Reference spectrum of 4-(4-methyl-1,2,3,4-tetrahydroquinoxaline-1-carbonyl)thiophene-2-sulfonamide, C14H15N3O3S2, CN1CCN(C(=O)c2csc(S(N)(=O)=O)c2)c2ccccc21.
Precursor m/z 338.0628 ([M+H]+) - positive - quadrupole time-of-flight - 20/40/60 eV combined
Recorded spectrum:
92.050 [2]
98.006 [5]
109.983 [3]
133.077 [21]
147.092 [15]
148.100 [91]
189.963 [100]
338.063 [22]
